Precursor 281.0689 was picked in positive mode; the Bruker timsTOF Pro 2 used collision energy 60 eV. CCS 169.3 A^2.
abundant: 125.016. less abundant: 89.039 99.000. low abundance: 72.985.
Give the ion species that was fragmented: [M+H]+
Proposed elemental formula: C13H13ClN2O3
Can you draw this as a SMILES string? O=C1NCC2(CN(C(=O)Cc3ccc(Cl)cc3)C2)O1
Title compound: 2-[2-(4-chlorophenyl)acetyl]-5-oxa-2,7-diazaspiro[3.4]octan-6-one
